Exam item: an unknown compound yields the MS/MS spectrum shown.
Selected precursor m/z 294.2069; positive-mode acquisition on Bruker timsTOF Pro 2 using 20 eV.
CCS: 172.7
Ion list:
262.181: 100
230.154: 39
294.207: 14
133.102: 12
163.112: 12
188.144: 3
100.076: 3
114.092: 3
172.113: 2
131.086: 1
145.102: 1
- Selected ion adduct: [M+H]+
- Determine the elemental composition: C17H27NO3
- Predicted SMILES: COC(CN1CC(c2cc(C)ccc2C)OCC1C)OC
- Compound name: 4-(2,2-dimethoxyethyl)-2-(2,5-dimethylphenyl)-5-methylmorpholine
